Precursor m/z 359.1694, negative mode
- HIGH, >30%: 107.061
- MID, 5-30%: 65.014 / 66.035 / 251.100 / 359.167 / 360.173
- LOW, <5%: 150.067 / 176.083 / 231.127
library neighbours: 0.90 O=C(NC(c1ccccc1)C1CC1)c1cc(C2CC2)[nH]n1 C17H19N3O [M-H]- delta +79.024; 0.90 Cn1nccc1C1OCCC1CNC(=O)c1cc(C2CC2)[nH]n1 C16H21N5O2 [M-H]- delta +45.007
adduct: [M-H]-
formula: C19H22F2N4O
groups: amide; tertiary amine; benzene ring; piperidine; pyrazole; aryl fluoride
smiles: C1CC(NC(=O)c2cc(C3CC3)[nH]n2)CCN1Cc1ccc(F)c(F)c1
name: 5-cyclopropyl-N-{1-[(3,4-difluorophenyl)methyl]piperidin-4-yl}-1H-pyrazole-3-carboxamide
instrument: Bruker timsTOF Pro 2
collision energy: 40 eV
ccs: 200.5
